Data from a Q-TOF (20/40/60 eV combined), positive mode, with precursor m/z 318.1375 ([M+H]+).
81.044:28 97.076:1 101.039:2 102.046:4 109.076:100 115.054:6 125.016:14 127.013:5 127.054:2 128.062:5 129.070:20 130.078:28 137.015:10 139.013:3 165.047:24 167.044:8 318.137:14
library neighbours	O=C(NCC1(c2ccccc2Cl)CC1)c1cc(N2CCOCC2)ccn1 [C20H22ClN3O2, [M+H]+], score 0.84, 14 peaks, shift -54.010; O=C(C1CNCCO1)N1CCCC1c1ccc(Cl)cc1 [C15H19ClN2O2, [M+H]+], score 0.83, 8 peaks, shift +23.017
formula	C17H20ClN3O
diagnostic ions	125.016 = chlorobenzyl
groups	amide, benzene ring, pyrazole, aryl chloride
smiles	CCn1ccc(CNC(=O)C2(c3cccc(Cl)c3)CCC2)n1
name	1-(3-chlorophenyl)-N-[(1-ethyl-1H-pyrazol-3-yl)methyl]cyclobutane-1-carboxamide
